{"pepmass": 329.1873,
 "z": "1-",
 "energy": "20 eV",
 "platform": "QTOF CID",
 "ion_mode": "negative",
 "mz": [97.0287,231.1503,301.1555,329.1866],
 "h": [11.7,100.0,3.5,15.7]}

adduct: [M-H]-
formula: C19H26N2O3
precursor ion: C19H25N2O3-
neutral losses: C2H4 (ethylene) to 301.1555
smiles: Cc1cc(C(=O)N2CCC(C)CC2)ccc1NC(=O)C1(O)CCC1
